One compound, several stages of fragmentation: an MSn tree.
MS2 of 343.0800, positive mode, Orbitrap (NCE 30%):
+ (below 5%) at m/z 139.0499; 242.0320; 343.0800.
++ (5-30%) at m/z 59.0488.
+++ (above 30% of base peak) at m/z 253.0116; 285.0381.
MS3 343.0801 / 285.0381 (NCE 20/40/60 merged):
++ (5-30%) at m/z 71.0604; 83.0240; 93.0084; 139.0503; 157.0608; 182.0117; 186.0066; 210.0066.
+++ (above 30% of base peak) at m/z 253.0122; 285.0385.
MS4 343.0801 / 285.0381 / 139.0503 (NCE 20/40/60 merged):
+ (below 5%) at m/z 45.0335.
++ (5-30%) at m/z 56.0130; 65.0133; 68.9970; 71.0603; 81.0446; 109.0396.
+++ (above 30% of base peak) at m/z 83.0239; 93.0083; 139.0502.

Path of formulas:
C13H16ClN4O5+, minus C3H6O gives C10H10ClN4O4+, minus C4H3ClN2O2 gives C6H7N2O2+
Which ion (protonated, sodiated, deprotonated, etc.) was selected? [M+H]+
From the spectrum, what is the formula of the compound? C13H15ClN4O5
Inferred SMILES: c1(OCCOC)cnn(-c2nc(OC)cc(OC)n2)c(=O)c1Cl
